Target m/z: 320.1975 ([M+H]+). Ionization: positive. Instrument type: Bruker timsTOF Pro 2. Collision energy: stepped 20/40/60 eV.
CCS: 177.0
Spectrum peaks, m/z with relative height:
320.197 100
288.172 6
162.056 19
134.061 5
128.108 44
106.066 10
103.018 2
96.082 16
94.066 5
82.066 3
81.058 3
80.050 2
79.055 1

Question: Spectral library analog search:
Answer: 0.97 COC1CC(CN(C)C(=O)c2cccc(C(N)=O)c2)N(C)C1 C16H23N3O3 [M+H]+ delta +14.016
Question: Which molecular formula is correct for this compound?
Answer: C17H25N3O3
Question: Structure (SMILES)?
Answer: C1(CN(C)C(=O)c2cccc(C(=O)NC)c2)CC(OC)CN1C
